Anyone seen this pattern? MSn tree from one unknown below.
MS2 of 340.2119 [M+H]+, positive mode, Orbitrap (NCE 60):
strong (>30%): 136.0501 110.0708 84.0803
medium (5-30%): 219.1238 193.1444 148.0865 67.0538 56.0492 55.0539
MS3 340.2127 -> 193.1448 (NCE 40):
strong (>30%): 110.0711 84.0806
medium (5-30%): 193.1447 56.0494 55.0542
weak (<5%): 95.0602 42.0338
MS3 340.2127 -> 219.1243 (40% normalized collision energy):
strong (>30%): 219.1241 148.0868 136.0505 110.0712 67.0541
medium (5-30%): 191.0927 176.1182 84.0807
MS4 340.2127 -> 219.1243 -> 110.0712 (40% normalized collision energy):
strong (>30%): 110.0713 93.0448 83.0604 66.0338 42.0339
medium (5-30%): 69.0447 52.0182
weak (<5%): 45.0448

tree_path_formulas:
C19H26N5O+ -(C9H9NO)-> C10H17N4+
C19H26N5O+ -(C8H11N)-> C11H15N4O+ -(C6H7NO)-> C5H8N3+
What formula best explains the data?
C19H25N5O
Proposed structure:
C1CC(Nc2cc(C)ncn2)CCN1C(=O)Nc1ccc(C)c(C)c1
